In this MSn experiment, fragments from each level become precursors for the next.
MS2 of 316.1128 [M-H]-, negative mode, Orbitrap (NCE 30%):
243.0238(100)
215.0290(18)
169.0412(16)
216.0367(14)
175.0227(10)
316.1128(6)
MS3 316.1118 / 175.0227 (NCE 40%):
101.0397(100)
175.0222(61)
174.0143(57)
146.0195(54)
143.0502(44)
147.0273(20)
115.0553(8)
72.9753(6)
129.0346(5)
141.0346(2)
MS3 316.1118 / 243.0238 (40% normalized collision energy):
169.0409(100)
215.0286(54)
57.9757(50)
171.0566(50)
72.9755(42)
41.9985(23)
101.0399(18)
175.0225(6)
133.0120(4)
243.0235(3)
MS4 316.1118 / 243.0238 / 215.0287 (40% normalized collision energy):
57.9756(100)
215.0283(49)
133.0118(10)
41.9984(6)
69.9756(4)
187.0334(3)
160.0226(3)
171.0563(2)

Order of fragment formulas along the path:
C16H18N3O2S-, minus C4H11N gives C12H7N2O2S-, minus CO gives C11H7N2OS-
Q: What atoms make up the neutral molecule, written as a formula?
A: C16H19N3O2S
Q: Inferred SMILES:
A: CCN(CC)C(=O)CSc1nc(=O)cc(-c2ccccc2)[nH]1
